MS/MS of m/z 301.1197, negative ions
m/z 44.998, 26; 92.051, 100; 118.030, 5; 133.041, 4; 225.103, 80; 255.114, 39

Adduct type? [M+HCOO]-. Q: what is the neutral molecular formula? C15H16N2O2. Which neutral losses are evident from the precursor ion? CH2O2 (formic acid from the adduct) to 255.114. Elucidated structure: O=C(Cc1cccnc1)NC(CO)c1ccccc1. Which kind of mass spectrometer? Orbitrap ID-X, MSn scans merged into one pseudo-MS2. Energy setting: NCE 15/20/40/60 merged.
